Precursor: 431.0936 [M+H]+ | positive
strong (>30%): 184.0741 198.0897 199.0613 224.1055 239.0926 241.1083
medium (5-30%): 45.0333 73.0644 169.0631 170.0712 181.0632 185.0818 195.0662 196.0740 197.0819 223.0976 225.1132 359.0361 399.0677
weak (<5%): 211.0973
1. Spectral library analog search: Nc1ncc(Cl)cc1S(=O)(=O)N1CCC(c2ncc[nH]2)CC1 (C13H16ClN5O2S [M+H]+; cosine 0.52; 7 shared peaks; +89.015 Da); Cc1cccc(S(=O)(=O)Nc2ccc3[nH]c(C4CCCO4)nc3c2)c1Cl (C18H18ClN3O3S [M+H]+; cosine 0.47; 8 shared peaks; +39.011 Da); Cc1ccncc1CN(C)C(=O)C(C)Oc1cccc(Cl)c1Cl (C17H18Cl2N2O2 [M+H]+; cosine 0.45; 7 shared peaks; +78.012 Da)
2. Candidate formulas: C20H19ClN4O3S (-0.7 ppm), C14H18ClF3N4O6 (-0.9 ppm), C15H25Cl2F4O3P (+2.0 ppm), C17H19FN2O8S (+4.0 ppm); 155 CHNOPSFCl formulas within 5 ppm
3. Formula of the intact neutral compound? C20H19ClN4O3S
4. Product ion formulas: 359.0361 C16H12ClN4O2S+; 241.1083 C13H13N4O+; 239.0926 C13H11N4O+; 197.0819 C11H9N4+; 45.0333 C2H5O+
5. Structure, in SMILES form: COCCCn1c(N)c(S(=O)(=O)c2ccc(Cl)cc2)c2nc3ccccc3nc21
6. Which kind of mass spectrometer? Orbitrap ID-X
7. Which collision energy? 60% (normalized)
